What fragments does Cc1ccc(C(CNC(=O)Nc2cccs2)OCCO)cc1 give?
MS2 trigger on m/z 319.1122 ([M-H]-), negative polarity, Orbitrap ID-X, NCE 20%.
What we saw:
41.998 (9, CNO-), 98.006 (100, C4H4NS-), 285.123 (11), 319.112 (6, C16H19N2O3S-)
